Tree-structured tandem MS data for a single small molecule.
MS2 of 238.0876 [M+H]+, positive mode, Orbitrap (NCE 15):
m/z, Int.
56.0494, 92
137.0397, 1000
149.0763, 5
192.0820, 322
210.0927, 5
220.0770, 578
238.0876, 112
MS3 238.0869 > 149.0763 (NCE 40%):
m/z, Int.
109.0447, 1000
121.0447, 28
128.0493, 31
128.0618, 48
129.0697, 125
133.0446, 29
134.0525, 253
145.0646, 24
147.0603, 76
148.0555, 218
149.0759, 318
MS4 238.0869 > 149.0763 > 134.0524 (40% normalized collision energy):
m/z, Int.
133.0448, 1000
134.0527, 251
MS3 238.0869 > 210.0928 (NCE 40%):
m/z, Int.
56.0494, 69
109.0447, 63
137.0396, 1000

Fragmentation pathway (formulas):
C12H13FNO3+ -(CO)-> C11H13FNO2+
formula	C12H12FNO3
smiles	Cc1ccc(F)c(C(=O)NC2(C(=O)O)CC2)c1
